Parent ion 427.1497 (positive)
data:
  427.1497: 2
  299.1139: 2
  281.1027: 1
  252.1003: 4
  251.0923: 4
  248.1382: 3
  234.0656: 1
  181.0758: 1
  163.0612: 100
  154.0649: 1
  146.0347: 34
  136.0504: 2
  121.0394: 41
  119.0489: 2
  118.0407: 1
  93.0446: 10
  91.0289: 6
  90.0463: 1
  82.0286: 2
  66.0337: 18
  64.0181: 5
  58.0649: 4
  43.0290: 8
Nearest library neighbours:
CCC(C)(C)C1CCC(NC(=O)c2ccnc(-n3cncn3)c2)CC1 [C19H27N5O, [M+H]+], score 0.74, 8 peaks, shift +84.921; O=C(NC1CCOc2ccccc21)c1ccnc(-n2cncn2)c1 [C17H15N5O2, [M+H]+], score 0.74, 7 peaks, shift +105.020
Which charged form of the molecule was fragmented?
[M]+
Formula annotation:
C20H21N5O6
Which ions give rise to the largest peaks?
163.0612 C7H7N4O+, 146.0347 C7H4N3O+, 66.0337 C4H4N+
Which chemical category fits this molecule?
Amino acids, peptides, and analogues
What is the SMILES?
Nc1nc(=O)c2c(CCc3ccc(C(=O)NC(CCC(=O)O)C(=O)O)cc3)c[nH]c2[nH]1
Instrument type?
Orbitrap ID-X, MSn scans merged into one pseudo-MS2
Which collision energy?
merged NCE 20/30/40/60
